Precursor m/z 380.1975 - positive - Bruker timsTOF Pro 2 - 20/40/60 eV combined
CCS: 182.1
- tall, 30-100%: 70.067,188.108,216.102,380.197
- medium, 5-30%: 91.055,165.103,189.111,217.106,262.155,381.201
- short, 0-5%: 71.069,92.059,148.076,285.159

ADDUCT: [M+H]+
NEUTRAL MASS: 379.1896
FORMULA: C22H25N3O3
FRAGMENTS: 216.102 C13H14NO2+; 188.108 C12H14NO+; 70.067 C4H8N+
DIAGNOSTIC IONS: 91.055 = benzyl/tropylium; 70.067 = pyrrolinium (proline/pyrrolidine immonium)
GROUPS: amide, benzene ring, pyridine, pyrrolidine
NAME: 2-phenyl-1-{2-[3-(pyridin-2-yloxy)pyrrolidine-1-carbonyl]pyrrolidin-1-yl}ethan-1-one
SMILES: O=C(C1CCCN1C(=O)Cc1ccccc1)N1CCC(Oc2ccccn2)C1
